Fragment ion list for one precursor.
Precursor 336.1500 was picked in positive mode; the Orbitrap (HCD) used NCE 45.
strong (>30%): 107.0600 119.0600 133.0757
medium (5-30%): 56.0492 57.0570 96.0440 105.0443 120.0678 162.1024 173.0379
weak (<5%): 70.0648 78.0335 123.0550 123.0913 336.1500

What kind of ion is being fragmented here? [M+H]+. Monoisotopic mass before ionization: 335.1416. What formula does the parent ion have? C15H22N5O2S+. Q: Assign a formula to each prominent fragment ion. 173.0379 C6H9N2O2S+; 162.1024 C9H12N3+; 133.0757 C8H9N2+; 120.0678 C7H8N2+; 119.0600 C7H7N2+; 107.0600 C6H7N2+; 105.0443 C6H5N2+; 57.0570 C3H7N+. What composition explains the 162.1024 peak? C9H12N3+. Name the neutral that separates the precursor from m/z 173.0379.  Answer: C9H13N3. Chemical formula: C15H21N5O2S. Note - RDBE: 8. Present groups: aniline nitrogen; sulfonamide; pyridine; pyrazole. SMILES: Cc1nn(C)c(C)c1S(=O)(=O)N(C)C1CN(c2ccccn2)C1.
